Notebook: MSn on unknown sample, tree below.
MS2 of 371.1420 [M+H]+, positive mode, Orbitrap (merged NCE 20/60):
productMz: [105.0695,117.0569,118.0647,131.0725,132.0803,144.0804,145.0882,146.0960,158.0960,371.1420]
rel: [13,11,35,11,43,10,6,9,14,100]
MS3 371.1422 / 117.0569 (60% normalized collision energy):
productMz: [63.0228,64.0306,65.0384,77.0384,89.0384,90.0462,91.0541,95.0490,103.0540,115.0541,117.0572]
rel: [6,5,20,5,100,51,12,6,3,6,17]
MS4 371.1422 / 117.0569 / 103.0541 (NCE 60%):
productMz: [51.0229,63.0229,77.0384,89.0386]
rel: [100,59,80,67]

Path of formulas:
C20H23N2O3S+, minus C12H16NO3S gives C8H7N+, minus N gives C8H7+
Formula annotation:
C20H22N2O3S
Enter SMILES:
Cc1ccc(N2C(=O)N(c3cccc(C)c3C)C3CS(=O)(=O)CC32)cc1
